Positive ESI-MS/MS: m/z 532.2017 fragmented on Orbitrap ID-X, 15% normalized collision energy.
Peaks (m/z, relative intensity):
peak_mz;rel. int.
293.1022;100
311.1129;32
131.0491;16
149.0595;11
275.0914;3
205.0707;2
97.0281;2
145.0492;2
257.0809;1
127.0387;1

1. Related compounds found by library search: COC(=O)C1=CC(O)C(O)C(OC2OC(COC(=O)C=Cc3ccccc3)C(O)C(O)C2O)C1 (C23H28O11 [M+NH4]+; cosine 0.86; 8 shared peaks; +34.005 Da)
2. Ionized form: [M+NH4]+
3. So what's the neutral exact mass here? 514.1686
4. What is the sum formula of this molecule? C23H30O13
5. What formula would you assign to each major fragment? 311.1129 C15H19O7+, 293.1022 C15H17O6+, 149.0595 C9H9O2+, 131.0491 C9H7O+
6. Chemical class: Cinnamic acids and derivatives / Cinnamic acid esters
7. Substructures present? ester; alcohol; glycoside; benzene ring
8. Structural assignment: C1(O)C(OC2(CO)OC(CO)C(OC(C)=O)C2O)OC(COC(=O)C=Cc2ccccc2)C(O)C1O
